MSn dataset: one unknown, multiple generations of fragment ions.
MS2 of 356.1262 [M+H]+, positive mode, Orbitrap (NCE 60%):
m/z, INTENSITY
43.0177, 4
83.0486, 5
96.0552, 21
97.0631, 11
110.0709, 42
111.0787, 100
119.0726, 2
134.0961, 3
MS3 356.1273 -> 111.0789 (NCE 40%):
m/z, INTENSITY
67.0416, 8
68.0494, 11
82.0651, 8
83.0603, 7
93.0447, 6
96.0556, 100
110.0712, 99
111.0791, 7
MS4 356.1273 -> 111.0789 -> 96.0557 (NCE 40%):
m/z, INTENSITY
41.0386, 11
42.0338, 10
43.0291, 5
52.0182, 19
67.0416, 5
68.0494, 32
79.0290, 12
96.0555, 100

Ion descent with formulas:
C15H22N3O5S+ -(C10H13O5S)-> C5H9N3+ -(CH3)-> C4H6N3+
Molecular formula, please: C15H21N3O5S. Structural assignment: CCCC(C)c1cc(NS(=O)(=O)c2cc(C(=O)OC)oc2C)n[nH]1.
